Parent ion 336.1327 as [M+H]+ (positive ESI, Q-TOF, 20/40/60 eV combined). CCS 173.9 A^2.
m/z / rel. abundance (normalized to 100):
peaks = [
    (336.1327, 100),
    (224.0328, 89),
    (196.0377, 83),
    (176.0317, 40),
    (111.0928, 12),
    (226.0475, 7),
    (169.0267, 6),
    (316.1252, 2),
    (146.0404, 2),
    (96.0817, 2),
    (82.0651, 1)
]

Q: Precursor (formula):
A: C17H17F3N3O+
Q: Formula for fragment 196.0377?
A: C10H5F3N+
Q: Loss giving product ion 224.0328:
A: C6H12N2
Q: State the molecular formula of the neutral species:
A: C17H16F3N3O
Q: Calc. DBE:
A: 10
Q: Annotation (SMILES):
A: O=C(c1cnc2ccccc2c1C(F)(F)F)N1CCC2CNCC21
